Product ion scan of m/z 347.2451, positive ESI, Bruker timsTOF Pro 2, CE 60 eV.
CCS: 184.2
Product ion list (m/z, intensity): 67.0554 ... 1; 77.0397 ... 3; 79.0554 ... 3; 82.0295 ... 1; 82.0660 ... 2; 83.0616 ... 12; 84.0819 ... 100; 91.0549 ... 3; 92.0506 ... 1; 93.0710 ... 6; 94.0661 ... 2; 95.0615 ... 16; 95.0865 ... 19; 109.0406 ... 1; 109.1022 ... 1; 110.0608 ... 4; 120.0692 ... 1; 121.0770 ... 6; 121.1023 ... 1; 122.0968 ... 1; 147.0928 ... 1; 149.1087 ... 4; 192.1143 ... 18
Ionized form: [M+H]+. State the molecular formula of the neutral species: C19H30N4O2. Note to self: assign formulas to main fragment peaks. 192.1143 C10H14N3O+, 121.0770 C7H9N2+, 110.0608 C6H8NO+, 95.0865 C7H11+, 95.0615 C5H7N2+, 93.0710 C7H9+, 84.0819 C5H10N+, 83.0616 C4H7N2+. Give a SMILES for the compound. Cc1cnn(C2CCCN(C(=O)NC3CCCC34CCOCC4)C2)c1.
